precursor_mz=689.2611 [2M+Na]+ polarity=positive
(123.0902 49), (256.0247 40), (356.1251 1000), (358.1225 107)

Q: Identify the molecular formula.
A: C16H20ClN5O
Q: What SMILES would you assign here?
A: Cc1cn(-c2ccc(Cl)cc2)nc1NC(=O)N1CC(N(C)C)C1
Q: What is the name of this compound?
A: N-[1-(4-chlorophenyl)-4-methyl-1H-pyrazol-3-yl]-3-(dimethylamino)azetidine-1-carboxamide
Q: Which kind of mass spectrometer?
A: Bruker timsTOF Pro 2
Q: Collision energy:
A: 40 eV
Q: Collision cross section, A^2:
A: 251.3
